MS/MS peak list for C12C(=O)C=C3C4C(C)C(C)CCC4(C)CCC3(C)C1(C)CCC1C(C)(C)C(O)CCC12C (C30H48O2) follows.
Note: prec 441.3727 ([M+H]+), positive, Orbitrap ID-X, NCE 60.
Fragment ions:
69.0694 : 0.50
81.0694 : 0.60
83.0850 : 0.24
93.0695 : 0.28
95.0850 : 0.98
105.0693 : 0.21
107.0850 : 0.71
109.1006 : 0.62
119.0850 : 0.33
121.1006 : 0.63
123.1163 : 0.41
133.1006 : 0.47
135.0799 : 0.38
135.1163 : 0.55
137.1319 : 0.26
147.1163 : 0.31
149.0956 : 1.00
149.1318 : 0.29
163.1109 : 0.22
189.1633 : 0.30
